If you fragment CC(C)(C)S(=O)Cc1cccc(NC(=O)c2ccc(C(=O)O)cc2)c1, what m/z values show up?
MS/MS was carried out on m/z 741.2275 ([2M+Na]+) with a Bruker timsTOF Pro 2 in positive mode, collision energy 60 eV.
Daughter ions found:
1) 183.114, 18
2) 234.147, 20
3) 254.081, 26 (C15H12NO3+)
4) 326.046, 100 (C15H13NNaO4S+)
5) 327.045, 9
